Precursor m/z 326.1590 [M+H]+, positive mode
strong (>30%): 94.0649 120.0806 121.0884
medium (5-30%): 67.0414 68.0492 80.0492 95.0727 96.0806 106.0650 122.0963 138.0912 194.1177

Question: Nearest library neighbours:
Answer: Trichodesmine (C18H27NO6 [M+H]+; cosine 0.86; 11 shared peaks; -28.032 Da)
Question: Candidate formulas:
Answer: C16H23NO6 (-2.5 ppm), C12H19F4N5O (-2.6 ppm), C12H25ClFN5S (+4.3 ppm); 13 CHNOPSFCl formulas within 5 ppm
Question: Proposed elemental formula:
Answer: C16H23NO6
Question: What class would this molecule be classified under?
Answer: Pyrrolizines
Question: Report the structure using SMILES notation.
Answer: C12C3=CCN1CCC2OC(=O)C(C)(O)C(C)(O)C(C)C(=O)OC3
Question: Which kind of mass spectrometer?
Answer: Orbitrap ID-X
Question: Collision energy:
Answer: 60% (normalized)
